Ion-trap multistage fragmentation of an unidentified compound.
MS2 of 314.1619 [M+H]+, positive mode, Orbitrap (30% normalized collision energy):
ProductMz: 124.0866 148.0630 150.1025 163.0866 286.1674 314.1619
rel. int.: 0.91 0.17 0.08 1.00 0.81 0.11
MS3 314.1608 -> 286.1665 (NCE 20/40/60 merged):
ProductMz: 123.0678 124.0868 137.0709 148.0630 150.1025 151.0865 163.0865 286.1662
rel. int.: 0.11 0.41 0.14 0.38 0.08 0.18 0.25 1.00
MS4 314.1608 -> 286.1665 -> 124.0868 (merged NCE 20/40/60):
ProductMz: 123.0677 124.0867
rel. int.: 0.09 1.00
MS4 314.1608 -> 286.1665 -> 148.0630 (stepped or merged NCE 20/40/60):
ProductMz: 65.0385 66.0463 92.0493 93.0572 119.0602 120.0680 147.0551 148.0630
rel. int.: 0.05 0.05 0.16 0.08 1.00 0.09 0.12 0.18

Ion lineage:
C16H20N5O2+ -(CO)-> C15H20N5O+ -(C9H10N2O)-> C6H10N3+
C16H20N5O2+ -(CO)-> C15H20N5O+ -(C7H12N3)-> C8H8N2O+
1. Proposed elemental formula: C16H19N5O2
2. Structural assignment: c1cnc(OC)cc1N1CCN(c2nc(C)cc(C)n2)CC1=O
